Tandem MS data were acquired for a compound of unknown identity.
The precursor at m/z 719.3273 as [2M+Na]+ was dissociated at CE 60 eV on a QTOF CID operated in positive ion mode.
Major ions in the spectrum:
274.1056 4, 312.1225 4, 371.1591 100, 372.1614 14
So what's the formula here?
C18H24N2O5
Any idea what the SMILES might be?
CCOc1ccccc1C(CC(=O)N1CCC(C(=O)O)C1)NC(C)=O
